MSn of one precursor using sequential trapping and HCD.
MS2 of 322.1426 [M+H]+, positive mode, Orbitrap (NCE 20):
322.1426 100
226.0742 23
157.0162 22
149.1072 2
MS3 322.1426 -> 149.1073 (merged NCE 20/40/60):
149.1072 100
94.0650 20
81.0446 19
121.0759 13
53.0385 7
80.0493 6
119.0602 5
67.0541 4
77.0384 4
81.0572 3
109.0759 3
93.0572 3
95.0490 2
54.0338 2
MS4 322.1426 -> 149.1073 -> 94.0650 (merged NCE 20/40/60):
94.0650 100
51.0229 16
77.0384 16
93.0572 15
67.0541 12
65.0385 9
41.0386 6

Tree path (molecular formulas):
C15H21ClN5O+ -(C6H8ClN3O)-> C9H13N2+ -(C3H5N)-> C6H8N+
formula	C15H20ClN5O
name	5-[1-(4-CHLORO-1-ETHYL-1H-PYRAZOLE-5-CARBONYL)PYRROLIDIN-2-YL]-1-ETHYL-1H-PYRAZOLE
smiles	CCn1nccc1C1CCCN1C(=O)c1c(Cl)cnn1CC
